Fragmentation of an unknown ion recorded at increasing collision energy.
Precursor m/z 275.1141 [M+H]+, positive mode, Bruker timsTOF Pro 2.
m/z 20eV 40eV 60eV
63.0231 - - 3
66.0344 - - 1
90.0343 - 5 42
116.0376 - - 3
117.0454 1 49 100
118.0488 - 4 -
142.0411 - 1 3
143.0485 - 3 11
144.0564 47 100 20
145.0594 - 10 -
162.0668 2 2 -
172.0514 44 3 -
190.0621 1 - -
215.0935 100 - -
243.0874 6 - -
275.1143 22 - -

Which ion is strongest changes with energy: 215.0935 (C11H11N4O+) at the low end, 117.0454 (C7H5N2+) at the high end.
1. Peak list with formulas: 215.0935 C11H11N4O+; 172.0514 C9H6N3O+; 144.0564 C8H6N3+; 117.0454 C7H5N2+; 90.0343 C6H4N+
2. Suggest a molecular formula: C13H14N4O3
3. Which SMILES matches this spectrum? c1(C(=O)N(C)CC(=O)OC)cccc(-n2cccn2)n1
